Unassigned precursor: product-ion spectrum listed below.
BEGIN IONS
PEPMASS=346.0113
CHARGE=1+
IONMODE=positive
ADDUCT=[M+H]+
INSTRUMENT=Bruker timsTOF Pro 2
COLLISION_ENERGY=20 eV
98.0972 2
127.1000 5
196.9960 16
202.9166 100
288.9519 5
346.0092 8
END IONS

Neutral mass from [M+H]+: 346.0113 - 1.0073 = 345.0040 Da.
Allowing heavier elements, C13H16BrNO3S fits at +1.7 ppm (RDBE 6).
Annotated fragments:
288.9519 C10H10BrO3S+, loss of C3H7N
202.9166 C6H4BrOS+, loss of C7H13NO2
127.1000 C7H13NO+, loss of C6H4BrO2S
The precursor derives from 2-(4-bromobenzenesulfonyl)-N-cyclopropyl-2-methylpropanamide (C13H16BrNO3S), SMILES CC(C)(C(=O)NC1CC1)S(=O)(=O)c1ccc(Br)cc1.
